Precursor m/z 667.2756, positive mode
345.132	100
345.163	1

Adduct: [2M+Na]+
Formula: C18H18N4O2
Precursor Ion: C36H36N8NaO4+
Instrument: Bruker timsTOF Pro 2
Collision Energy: 20 eV
Ccs: 262.0
